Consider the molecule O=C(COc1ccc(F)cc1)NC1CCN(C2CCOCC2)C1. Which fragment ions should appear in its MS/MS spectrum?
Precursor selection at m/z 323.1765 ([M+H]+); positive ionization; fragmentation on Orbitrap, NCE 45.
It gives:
82.0650	100	C5H8N+
153.1147	77	C9H15NO+
70.0650	47	C4H8N+
323.1766	44	C17H24FN2O3+
239.1193	37	C12H16FN2O2+
251.1191	29	C13H16FN2O2+
67.0541	28	C5H7+
55.0542	16	C4H7+
128.0943	16	C6H12N2O+
57.0698	15	C4H9+
43.0178	12	C2H3O+
69.0572	12	C4H7N+
